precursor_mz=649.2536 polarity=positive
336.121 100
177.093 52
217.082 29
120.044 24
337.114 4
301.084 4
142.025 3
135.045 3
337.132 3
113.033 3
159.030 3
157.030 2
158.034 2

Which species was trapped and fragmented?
[2M+Na]+
Elemental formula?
C18H19NO4
Fragment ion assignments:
336.121 C18H19NNaO4+; 301.084 C18H14NaO3+; 177.093 C11H13O2+; 142.025 C7H5NNaO+; 120.044 C7H6NO+
Substructures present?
carboxylic acid, amide, benzene ring
Write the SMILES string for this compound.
CC(C)OCc1ccc(C(=O)Nc2ccccc2C(=O)O)cc1
Which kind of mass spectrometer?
Bruker timsTOF Pro 2
Collision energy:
60 eV
Collision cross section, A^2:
246.6
